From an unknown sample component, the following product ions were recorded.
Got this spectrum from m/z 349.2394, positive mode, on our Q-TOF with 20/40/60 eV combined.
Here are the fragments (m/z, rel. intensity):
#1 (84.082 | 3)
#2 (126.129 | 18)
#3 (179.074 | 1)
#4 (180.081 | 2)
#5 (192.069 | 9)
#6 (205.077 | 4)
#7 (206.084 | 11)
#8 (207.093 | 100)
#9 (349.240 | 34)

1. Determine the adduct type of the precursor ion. [M+H]+
2. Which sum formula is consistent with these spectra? C22H28N4
3. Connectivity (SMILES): CC(C)N1CCC(NCc2ccc(-n3cnc4ccccc43)cc2)CC1
4. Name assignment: N-{[4-(1H-1,3-benzodiazol-1-yl)phenyl]methyl}-1-(propan-2-yl)piperidin-4-amine
